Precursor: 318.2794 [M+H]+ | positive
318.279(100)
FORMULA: C21H35NO
CLASS: Benzene and substituted derivatives / Phenylpropanes
GROUPS: tertiary amine; benzene ring; morpholine
SMILES: CCC(C)(C)c1ccc(CC(C)CN2CC(C)OC(C)C2)cc1
NAME: Amorolfine
INSTRUMENT: Orbitrap ID-X
COLLISION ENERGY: NCE 20%
